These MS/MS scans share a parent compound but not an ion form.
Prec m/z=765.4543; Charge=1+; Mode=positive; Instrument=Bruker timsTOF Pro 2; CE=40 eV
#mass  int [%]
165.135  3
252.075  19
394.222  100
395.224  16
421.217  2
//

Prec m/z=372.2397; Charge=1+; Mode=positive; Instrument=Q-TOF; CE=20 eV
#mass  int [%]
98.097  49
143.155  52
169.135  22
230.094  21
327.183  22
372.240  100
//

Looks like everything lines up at 371.2325 from 765.4543 as [2M+Na]+, 371.2324 from 372.2397 as [M+H]+ neutral.
formula: C20H29N5O2
fragments: from the [M+H]+ precursor, 327.183 C18H23N4O2+; 230.094 C12H12N3O2+; 169.135 C9H17N2O+; 143.155 C8H19N2+; 98.097 C6H12N+
smiles: CC(CNC(=O)N1CCC(CN(C)C)CC1)c1nc(-c2ccccc2)no1
name: 4-[(dimethylamino)methyl]-N-[2-(3-phenyl-1,2,4-oxadiazol-5-yl)propyl]piperidine-1-carboxamide
